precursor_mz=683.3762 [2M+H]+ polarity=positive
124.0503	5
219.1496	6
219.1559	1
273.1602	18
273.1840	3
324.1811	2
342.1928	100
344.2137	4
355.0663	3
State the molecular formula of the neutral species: C18H23N5O2. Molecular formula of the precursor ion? C36H47N10O4+. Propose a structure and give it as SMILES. Cc1cc(C)c(N2CCC(NC(=O)CCn3cncn3)C2=O)c(C)c1. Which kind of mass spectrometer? Bruker timsTOF Pro 2. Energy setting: 40 eV. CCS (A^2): 242.9.
